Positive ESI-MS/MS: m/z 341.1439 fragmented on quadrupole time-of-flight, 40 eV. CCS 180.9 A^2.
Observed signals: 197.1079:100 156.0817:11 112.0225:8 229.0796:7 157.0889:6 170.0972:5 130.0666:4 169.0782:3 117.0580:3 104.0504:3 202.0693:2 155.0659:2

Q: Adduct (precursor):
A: [M+H]+
Q: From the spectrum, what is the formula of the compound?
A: C18H20N4OS
Q: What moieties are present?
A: thioether, benzene ring, pyrazole
Q: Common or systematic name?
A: 2-methyl-5-{1-[({1-phenyl-1H,4H,5H,6H-cyclopenta[c]pyrazol-3-yl}methyl)sulfanyl]ethyl}-1,3,4-oxadiazole
Q: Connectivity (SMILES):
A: Cc1nnc(C(C)SCc2nn(-c3ccccc3)c3c2CCC3)o1
